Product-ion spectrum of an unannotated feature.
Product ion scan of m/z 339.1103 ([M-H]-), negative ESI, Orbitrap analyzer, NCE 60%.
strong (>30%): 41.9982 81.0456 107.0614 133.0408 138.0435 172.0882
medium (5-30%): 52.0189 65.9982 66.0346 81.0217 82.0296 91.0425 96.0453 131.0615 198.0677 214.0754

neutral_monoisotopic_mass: 340.1172. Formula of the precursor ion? C17H15N4O4-. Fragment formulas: 214.0754 C12H10N2O2-; 198.0677 C11H8N3O-; 172.0882 C10H10N3-; 138.0435 C6H6N2O2-; 96.0453 C5H6NO-; 91.0425 C6H5N-; 81.0456 C4H5N2-; 41.9982 CNO-. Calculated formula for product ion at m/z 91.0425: C6H5N-. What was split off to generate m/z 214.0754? C5H5N2O2. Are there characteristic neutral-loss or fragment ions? 41.9982 = cyanate. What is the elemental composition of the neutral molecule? C17H16N4O4. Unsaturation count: 12. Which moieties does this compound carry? carboxylic acid, amide, benzene ring, pyrazole. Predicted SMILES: Cc1noc(C)c1C(=O)Nc1cccc(-n2ncc(C(=O)O)c2C)c1.
